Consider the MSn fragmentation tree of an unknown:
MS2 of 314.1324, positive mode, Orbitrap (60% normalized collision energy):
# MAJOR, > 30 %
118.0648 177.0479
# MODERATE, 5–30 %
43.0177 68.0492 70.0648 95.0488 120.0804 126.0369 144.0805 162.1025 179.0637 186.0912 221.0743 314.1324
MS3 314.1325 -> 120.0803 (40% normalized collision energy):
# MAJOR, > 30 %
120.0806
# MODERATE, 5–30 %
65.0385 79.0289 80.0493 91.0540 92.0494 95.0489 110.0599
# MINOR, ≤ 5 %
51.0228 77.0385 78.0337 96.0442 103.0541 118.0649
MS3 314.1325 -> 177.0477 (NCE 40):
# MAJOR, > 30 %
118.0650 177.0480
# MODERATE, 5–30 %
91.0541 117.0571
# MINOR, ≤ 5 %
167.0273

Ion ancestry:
C17H20N3OS+ -(C8H11NO)-> C9H9N2S+
1. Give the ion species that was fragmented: [M+H]+
2. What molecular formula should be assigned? C17H19N3OS
3. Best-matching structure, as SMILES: Cc1c(C(C)=O)c(N2CCCC2)nc(=S)n1-c1ccccc1
4. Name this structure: 1-[6-methyl-1-phenyl-4-(1-pyrrolidinyl)-2-thioxo-1,2-dihydro-5-pyrimidinyl]ethanone
